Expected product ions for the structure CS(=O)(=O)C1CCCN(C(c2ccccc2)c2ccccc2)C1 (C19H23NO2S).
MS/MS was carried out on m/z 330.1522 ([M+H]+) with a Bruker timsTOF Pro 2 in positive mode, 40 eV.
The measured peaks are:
167.0865 999
165.0708 131
152.0626 116
